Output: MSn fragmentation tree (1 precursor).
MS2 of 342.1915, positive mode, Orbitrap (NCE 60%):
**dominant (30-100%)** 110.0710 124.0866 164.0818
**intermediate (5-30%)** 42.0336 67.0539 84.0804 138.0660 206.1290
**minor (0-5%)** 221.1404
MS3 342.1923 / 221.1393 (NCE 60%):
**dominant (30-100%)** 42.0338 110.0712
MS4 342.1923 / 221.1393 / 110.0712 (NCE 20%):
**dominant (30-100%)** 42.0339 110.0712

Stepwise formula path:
C18H24N5O2+, minus C7H7NO gives C11H17N4O+, minus C6H9NO gives C5H8N3+
ADDUCT: [M+H]+
FORMULA: C18H23N5O2
SMILES: C(=O)(Nc1ccccc1)N1CCCC(C(=O)N(C)c2cnn(C)c2)C1
